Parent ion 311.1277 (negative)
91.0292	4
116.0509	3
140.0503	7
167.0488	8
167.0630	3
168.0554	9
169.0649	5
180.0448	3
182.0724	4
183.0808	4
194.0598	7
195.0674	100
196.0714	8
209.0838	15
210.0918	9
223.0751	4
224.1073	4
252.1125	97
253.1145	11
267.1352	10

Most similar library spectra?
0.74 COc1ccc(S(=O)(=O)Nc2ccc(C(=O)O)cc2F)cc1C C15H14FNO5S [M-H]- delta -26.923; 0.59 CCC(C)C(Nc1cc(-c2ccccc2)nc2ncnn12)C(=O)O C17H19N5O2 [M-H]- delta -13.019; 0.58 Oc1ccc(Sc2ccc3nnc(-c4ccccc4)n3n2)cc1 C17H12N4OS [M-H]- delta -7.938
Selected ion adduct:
[M-H]-
Monoisotopic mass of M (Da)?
312.1335
What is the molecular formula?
C15H16N6O2
Interpreted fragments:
267.1352 C14H15N6-, 168.0554 C10H6N3-, 91.0292 C5H3N2-
Give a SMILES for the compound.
CCn1nncc1C=Cc1cc(C(=O)O)c2c(C)nn(C)c2n1
Which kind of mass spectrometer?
Bruker timsTOF Pro 2
CE:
40 eV
CCS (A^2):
184.8
